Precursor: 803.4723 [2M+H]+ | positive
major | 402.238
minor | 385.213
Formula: C22H31N3O4
Double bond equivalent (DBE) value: 9
Instrument: Bruker timsTOF Pro 2
CE: 20 eV
CCS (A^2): 290.9
